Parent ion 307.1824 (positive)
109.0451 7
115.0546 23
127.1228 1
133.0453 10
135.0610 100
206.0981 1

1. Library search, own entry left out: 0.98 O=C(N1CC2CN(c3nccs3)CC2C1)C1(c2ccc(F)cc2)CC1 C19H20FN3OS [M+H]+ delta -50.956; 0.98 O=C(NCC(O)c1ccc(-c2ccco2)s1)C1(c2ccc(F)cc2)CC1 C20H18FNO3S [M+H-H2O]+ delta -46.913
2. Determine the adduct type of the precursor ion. [M+H]+
3. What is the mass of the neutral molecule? 306.1744
4. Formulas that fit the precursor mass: C17H23FN2O2 (+2.5 ppm), C16H28ClFO2 (-3.5 ppm), C17H26N2OS (-4.8 ppm); 17 CHNOPSFCl formulas within 10 ppm
5. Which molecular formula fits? C17H23FN2O2
6. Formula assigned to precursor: C17H24FN2O2+
7. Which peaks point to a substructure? 109.0451 = fluorobenzyl
8. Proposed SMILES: C1CN(C(=O)C2(c3ccc(F)cc3)CC2)CCN1CC(C)O
9. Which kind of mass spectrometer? Bruker timsTOF Pro 2
10. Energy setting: 40 eV
11. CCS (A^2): 172.5
